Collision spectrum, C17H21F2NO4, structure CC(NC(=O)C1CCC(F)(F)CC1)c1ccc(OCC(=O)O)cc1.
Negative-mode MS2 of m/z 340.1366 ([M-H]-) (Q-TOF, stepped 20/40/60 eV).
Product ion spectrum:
Peak: 93.0337 / 4
Peak: 117.0338 / 2
Peak: 119.0493 / 100
Peak: 133.0654 / 5
Peak: 142.0666 / 39
Peak: 162.0730 / 32
Peak: 282.1302 / 16
Peak: 340.1357 / 64
Ion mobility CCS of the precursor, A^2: 199.2
